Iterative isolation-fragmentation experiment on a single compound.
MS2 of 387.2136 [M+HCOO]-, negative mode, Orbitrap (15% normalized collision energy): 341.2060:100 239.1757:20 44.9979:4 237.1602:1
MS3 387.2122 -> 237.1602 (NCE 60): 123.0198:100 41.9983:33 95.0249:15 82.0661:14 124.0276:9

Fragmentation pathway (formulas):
C18H31N2O7- -(C5H10O5)-> C13H21N2O2-
{"formula": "C17H30N2O5", "smiles": "CCOC(=O)C1OC1C(=O)NC(CC(C)C)C(=O)NCCC(C)C", "name": "Aloxistatin"}
